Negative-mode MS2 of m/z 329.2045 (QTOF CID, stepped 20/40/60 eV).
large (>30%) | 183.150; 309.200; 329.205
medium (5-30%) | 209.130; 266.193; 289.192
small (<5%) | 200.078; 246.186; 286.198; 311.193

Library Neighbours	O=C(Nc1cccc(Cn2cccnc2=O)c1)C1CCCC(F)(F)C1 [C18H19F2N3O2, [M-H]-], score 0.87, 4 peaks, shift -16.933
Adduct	[M-H]-
Neutral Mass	330.2119
Formula	C17H28F2N2O2
Fragments	311.193 C17H25F2N2O-; 309.200 C17H26FN2O2-; 289.192 C17H25N2O2-; 266.193 C16H25FNO-; 209.130 C11H17N2O2-; 183.150 C10H19N2O-
Smiles	NC(=O)CN(CCC1CCCCC1)C(=O)C1CCCC(F)(F)C1
